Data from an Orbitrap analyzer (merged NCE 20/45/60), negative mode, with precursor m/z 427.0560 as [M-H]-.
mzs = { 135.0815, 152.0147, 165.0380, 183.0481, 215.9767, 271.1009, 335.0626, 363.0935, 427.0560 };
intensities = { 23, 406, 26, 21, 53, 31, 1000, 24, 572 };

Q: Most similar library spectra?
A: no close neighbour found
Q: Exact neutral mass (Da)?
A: 428.0631
Q: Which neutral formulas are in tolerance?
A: C18H21ClN2O4S2 (+0.3 ppm), C14H19F2N2O7PS (+3.3 ppm), C15H20Cl2F2N4O2S (-4.5 ppm), C24H16ClF3S (+4.5 ppm); 164 CHNOPSFCl formulas within 5 ppm
Q: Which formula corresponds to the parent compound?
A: C18H21ClN2O4S2
Q: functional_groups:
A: aniline nitrogen, sulfonamide, benzene ring, aryl chloride
Q: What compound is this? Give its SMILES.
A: c1c(C)cc(C)c(S(=O)(=O)Nc2ccc(Cl)c(N3CCCS3(=O)=O)c2)c1C
